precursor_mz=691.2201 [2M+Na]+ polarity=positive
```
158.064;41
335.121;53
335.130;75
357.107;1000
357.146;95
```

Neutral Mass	334.1151
Formula	C17H19FN2O2S
Smiles	c1(Cc2nc(C)c(C(=O)NCC3CCOC3)s2)ccc(F)cc1
Instrument	Bruker timsTOF Pro 2
Collision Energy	60 eV
Ccs	247.6
